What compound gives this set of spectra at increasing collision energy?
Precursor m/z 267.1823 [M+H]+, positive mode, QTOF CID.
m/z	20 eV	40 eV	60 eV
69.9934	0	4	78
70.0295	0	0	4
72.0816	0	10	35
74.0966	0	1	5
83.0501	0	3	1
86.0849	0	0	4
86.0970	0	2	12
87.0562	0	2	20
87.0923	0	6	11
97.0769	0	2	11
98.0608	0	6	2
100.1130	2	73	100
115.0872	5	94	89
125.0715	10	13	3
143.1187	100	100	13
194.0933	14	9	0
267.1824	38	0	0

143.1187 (C7H15N2O+) rules the low-energy spectrum, and 100.1130 (C6H14N+) rules the high-energy one.
{"fragments": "194.0933 C9H12N3O2+; 143.1187 C7H15N2O+; 125.0715 C6H9N2O+; 115.0872 C5H11N2O+; 100.1130 C6H14N+; 97.0769 C5H9N2+; 87.0923 C4H11N2+; 86.0970 C5H12N+", "formula": "C13H22N4O2", "name": "N-[2-(diethylamino)ethyl]-5-(1-methylcyclopropyl)-1,3,4-oxadiazole-2-carboxamide", "smiles": "CCN(CC)CCNC(=O)c1nnc(C2(C)CC2)o1"}
